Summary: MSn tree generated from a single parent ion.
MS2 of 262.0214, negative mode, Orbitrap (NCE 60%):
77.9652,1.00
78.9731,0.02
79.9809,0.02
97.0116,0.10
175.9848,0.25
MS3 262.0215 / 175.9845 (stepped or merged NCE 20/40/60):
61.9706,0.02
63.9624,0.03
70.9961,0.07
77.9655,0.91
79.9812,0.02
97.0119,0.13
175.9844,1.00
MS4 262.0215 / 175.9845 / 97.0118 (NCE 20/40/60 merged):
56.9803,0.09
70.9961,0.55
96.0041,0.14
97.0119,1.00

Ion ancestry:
C9H12NO4S2-, minus C4H6O2 gives C5H6NO2S2-, minus HNO2S gives C5H5S-
ADDUCT: [M-H]-
FORMULA: C9H13NO4S2
SMILES: Cc1ccsc1S(=O)(=O)NC(C)CC(=O)O
